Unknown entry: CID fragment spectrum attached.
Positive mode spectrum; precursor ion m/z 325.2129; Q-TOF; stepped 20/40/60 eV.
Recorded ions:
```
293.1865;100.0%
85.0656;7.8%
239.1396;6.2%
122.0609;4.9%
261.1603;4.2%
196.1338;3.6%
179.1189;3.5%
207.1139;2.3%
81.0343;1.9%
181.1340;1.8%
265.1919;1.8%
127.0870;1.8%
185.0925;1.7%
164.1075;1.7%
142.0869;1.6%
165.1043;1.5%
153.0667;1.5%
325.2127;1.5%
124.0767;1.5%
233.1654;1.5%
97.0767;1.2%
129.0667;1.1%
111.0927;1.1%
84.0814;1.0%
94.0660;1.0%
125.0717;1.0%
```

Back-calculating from [M+H]+, 325.2129 - 1.0073 yields a neutral mass of 324.2056 Da.
Candidate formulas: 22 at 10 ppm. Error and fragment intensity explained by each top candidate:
C10H28N8O2S +0.1 ppm, 87%
C17H28N2O4 +2.2 ppm, 96%
C12H29ClN6O2 +4.8 ppm, 77%
C11H29N6O3P +5.4 ppm, 83%
C10H25FN8O3 +7.0 ppm, 86%
Selected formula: C17H28N2O4 (error +2.2 ppm, RDBE 5).
Fragment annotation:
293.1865 C16H25N2O3+, loss of methanol (CH4O)
261.1603 C15H21N2O2+, loss of C2H8O2
239.1396 C12H19N2O3+, loss of C5H10O
196.1338 C11H18NO2+, loss of C6H11NO2
179.1189 C10H15N2O+, loss of C7H14O3
122.0609 C7H8NO+, loss of C10H21NO3
85.0656 C5H9O+, loss of C12H20N2O3
These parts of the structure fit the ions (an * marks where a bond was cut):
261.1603 *C(C(=O)N1CCN(C(=O)C(*)C2CC2)C(C)C1)C1CC1
Formula C17H28N2O4 - structure COC(C(=O)N1CCN(C(=O)C(OC)C2CC2)C(C)C1)C1CC1.
